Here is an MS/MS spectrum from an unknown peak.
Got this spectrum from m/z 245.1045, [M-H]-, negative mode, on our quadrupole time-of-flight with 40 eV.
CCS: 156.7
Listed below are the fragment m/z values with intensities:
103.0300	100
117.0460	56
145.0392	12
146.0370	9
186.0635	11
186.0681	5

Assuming [M-H]-, what neutral mass results? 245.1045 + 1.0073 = 246.1118 Da.
Mass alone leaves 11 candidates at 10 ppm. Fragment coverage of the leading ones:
C12H14N4O2 +0.4 ppm, 94%
C7H15ClN8 +3.9 ppm, 7%
C7H14F4N4O +5.7 ppm, 9%
C6H16F2N4O4 -8.9 ppm, 9%
Taking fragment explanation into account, C12H14N4O2 ranks highest (+0.4 ppm; RDBE 8).
Peak-by-peak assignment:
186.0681 C10H8N3O-, loss of C2H5NO
146.0370 C7H4N3O-, loss of C5H9NO
103.0300 C6H3N2-, loss of C6H10N2O2
Explained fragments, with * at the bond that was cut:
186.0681 *C(C)(C)NC(=O)c1ccc(C#N)cn1
146.0370 *NC(=O)c1ccc(C#N)cn1
103.0300 *c1ccc(C#N)cn1
We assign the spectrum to 3-[(5-cyanopyridin-2-yl)formamido]-3-methylbutanamide, formula C12H14N4O2, SMILES c1(C#N)ccc(C(=O)NC(C)(C)CC(N)=O)nc1.
